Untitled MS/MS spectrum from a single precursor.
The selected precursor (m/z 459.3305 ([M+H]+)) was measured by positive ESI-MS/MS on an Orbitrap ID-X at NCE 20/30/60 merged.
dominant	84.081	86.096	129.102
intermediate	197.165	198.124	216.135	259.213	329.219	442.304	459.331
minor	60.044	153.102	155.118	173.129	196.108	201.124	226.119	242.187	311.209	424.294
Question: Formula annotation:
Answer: C21H42N6O5
Question: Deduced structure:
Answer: CC(C)CC(N)C(=O)NC(CO)C(=O)NC(CCCCN)C(=O)NC(CC(C)C)C(N)=O
Question: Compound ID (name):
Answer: LSKL, Inhibitor of Thrombospondin (TSP-1)
